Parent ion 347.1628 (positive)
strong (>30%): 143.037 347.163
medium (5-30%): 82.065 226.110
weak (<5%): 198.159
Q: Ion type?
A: [M+H]+
Q: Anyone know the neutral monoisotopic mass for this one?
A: 346.1560
Q: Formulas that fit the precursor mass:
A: C10H27ClN6O3S (+0.4 ppm), C13H28FO7P (-0.4 ppm), C18H23ClN4O (-1.5 ppm), C15H29ClF2O2S (+3.0 ppm); 34 CHNOPSFCl formulas within 5 ppm
Q: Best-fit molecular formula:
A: C18H23ClN4O
Q: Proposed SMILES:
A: Cc1c(Cl)c(CN2CCC(NC(=O)c3ccccc3)CC2)nn1C
Q: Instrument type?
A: Orbitrap ID-X
Q: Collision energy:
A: NCE 20
